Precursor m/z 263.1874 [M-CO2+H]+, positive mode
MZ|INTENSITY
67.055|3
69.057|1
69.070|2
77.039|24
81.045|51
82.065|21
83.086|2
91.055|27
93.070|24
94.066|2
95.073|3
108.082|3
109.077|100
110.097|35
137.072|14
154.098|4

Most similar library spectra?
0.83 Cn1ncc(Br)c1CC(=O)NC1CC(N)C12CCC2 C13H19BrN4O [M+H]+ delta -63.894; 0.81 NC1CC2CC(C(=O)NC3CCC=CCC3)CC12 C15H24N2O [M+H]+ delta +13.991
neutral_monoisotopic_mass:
306.1692
Candidate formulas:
C15H22N4O3 (+2.5 ppm), C15H30O2S2 (+4.0 ppm), C9H23N8O2P (+5.9 ppm), C10H20F2N8O (-9.3 ppm); 15 CHNOPSFCl formulas within 10 ppm
Top-ranked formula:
C15H22N4O3
What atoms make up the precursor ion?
C14H23N4O+
Connectivity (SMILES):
CN1CCC2OCCN(C(=O)c3cc(C(N)=O)cn3C)C2C1
MS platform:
Bruker timsTOF Pro 2
CE:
40 eV
Collision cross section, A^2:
167.9
